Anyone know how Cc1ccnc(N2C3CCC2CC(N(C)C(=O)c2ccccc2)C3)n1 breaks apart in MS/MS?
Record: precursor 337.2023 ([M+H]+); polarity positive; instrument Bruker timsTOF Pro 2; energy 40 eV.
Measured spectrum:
>30% at m/z 202.135 [C12H16N3+] / 174.103 [C10H12N3+] / 110.072 [C5H8N3+].
5-30% at m/z 122.072 [C6H8N3+] / 160.088 [C9H10N3+] / 93.071 [C7H9+] / 105.034 [C7H5O+] / 91.056 [C7H7+] / 148.088 [C8H10N3+] / 77.040 [C6H5+] / 161.095 [C11H13O+] / 176.119 [C10H14N3+].
CCS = 185.5
